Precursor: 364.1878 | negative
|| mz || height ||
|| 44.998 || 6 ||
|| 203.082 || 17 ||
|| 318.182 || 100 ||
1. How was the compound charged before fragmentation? [M+HCOO]-
2. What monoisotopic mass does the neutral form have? 319.1896
3. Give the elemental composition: C17H25N3O3
4. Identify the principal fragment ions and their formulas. 318.182 C17H24N3O3-; 203.082 C11H11N2O2-
5. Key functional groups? amide; urea; benzene ring
6. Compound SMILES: c1cc(NC(=O)N2CCOCC(C)C2)cc(C(=O)NCCC)c1
7. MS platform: Orbitrap ID-X
8. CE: NCE 20%
